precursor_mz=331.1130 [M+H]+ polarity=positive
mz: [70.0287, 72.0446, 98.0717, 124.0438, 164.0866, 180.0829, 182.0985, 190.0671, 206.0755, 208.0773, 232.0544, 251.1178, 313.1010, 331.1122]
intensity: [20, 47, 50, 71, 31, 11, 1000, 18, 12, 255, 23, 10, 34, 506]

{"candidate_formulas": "C14H16F6O2 (+0.8 ppm), C9H23ClN6OS2 (-1.8 ppm), C14H19FN2O4S (+2.3 ppm), C12H21F3N2OS2 (+3.0 ppm), C11H17F3N2O6 (+5.6 ppm); 74 CHNOPSFCl formulas within 10 ppm", "formula": "C14H19FN2O4S", "smiles": "C1CN(C(=O)NCCS(C)(=O)=O)CC(c2cccc(F)c2)O1", "instrument": "Bruker timsTOF Pro 2", "collision_energy": "20 eV", "ccs": "174.6"}
